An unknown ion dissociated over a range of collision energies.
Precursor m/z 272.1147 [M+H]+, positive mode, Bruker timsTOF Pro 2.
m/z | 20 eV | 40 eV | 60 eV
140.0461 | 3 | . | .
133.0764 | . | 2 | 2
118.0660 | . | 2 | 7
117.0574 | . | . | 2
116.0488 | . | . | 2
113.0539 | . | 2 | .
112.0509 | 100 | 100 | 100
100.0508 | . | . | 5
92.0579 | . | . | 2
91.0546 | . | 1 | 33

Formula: C13H13N5O2
Smiles: Cc1ccc(-c2noc(Cn3ncn(C)c3=O)n2)cc1
Name: 4-methyl-1-{[3-(4-methylphenyl)-1,2,4-oxadiazol-5-yl]methyl}-4,5-dihydro-1H-1,2,4-triazol-5-one
